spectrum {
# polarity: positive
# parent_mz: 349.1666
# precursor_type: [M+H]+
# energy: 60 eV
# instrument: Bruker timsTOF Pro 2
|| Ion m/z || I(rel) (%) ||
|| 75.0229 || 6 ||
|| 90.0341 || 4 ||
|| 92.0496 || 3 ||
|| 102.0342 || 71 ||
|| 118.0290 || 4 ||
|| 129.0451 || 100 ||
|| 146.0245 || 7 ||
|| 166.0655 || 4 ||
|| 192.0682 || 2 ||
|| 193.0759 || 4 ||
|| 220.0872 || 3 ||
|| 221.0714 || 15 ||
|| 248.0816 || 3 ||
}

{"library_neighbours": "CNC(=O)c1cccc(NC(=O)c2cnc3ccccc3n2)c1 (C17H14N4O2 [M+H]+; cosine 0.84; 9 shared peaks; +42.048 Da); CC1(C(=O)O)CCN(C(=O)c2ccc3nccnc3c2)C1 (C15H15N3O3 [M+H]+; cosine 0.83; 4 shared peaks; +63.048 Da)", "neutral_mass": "348.1586", "formula": "C20H20N4O2", "name": "N-[3-(diethylcarbamoyl)phenyl]quinoxaline-2-carboxamide", "smiles": "CCN(CC)C(=O)c1cccc(NC(=O)c2cnc3ccccc3n2)c1"}
